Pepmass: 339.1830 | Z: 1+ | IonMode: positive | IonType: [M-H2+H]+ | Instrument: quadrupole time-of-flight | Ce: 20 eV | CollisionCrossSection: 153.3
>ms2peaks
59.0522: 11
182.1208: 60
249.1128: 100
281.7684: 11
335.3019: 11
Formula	C19H24N4O2
Groups	amide; benzene ring; piperidine; imidazole
Smiles	c1(-c2ccc(NC(=O)C3CCCCN3C(=O)CCC)cc2)ncc[nH]1
